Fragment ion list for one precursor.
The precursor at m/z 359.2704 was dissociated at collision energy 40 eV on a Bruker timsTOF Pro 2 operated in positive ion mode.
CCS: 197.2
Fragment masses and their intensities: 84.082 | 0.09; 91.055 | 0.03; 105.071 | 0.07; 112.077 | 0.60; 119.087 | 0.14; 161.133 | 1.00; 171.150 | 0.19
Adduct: [M+H]+
Formula: C22H34N2O2
Smiles: CCCNC(=O)C1CCN(C(=O)C(C)c2cccc(CC(C)C)c2)CC1
Name: 1-{2-[3-(2-methylpropyl)phenyl]propanoyl}-N-propylpiperidine-4-carboxamide
